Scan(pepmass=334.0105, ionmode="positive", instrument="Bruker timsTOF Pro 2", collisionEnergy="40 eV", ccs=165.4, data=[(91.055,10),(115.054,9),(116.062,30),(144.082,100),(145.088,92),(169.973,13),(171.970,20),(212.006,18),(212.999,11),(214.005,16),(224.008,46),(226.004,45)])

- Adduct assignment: [M+H]+
- Determine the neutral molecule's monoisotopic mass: 333.0034
- what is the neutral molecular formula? C12H16BrNO3S
- Annotated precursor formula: C12H17BrNO3S+
- Diagnostic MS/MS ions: 91.055 = benzyl/tropylium
- Write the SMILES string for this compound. CC1C(c2ccc(Br)cc2)OCCN1S(C)(=O)=O
